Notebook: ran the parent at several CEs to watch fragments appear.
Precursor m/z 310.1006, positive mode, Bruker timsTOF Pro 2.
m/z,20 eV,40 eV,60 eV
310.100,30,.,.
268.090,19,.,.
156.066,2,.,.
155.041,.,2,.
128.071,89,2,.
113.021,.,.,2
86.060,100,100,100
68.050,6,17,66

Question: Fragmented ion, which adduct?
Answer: [M+H]+
Question: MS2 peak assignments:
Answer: 268.090 C12H12F2N3O2+, 128.071 C6H10NO2+, 86.060 C4H8NO+, 68.050 C4H6N+
Question: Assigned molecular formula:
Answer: C14H13F2N3O3
Question: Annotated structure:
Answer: CC(=O)N1CC(O)CC1c1nc(-c2ccc(F)c(F)c2)no1
